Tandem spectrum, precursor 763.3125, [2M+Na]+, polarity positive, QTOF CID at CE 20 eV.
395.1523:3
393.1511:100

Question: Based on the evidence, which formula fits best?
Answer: C20H20F2N4O
Question: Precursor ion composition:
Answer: C40H40F4N8NaO2+
